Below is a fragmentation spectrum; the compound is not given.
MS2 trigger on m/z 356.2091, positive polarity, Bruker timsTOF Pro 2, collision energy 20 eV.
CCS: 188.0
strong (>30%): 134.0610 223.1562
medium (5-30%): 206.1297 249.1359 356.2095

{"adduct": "[M+H]+", "formula": "C19H25N5O2", "smiles": "c1(C)cc(N2CC(OC)CC2CNC(=O)Cc2ccncc2C)ncn1"}
